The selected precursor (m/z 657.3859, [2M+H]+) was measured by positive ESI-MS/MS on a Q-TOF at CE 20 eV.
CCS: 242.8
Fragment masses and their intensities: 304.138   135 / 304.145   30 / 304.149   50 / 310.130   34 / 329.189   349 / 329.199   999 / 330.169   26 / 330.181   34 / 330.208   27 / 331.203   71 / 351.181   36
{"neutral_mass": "328.1899", "formula": "C18H24N4O2", "precursor_ion": "C36H49N8O4+", "fragments": "329.199 C18H25N4O2+", "rdbe": "9"}
